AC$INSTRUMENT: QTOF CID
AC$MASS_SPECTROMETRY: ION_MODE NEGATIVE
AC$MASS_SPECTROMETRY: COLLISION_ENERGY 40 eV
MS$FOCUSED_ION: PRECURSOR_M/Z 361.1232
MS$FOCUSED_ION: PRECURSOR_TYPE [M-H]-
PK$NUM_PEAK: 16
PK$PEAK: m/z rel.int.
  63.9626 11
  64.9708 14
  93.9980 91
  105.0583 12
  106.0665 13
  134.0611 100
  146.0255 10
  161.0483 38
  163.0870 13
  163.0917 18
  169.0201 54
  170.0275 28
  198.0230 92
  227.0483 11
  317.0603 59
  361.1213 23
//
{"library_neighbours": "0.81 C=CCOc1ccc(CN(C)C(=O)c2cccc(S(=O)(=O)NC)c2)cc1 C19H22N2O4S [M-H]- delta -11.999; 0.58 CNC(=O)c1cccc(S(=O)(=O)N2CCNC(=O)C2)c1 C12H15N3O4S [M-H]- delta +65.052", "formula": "C18H22N2O4S", "fragments": "317.0603 C15H13N2O4S-, 198.0230 C8H8NO3S-, 169.0201 C7H7NO2S-, 134.0611 C8H8NO-, 93.9980 CH4NO2S-", "smiles": "CCOc1ccc(CN(C)C(=O)c2cccc(S(=O)(=O)NC)c2)cc1", "name": "N-[(4-ethoxyphenyl)methyl]-N-methyl-3-(methylsulfamoyl)benzamide"}
